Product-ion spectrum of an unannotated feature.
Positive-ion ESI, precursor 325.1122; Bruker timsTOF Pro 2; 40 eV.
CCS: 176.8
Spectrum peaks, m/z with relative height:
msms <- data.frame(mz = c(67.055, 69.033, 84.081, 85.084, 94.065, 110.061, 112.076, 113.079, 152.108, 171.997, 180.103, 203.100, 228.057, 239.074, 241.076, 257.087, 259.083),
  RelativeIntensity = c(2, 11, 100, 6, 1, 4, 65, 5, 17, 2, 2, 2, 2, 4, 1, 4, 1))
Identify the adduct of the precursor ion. [M+H]+
Elemental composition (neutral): C16H18ClFN2O2
Give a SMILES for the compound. O=C(Nc1ccc(Cl)c(F)c1)C1CCCN(C(=O)C2CC2)C1
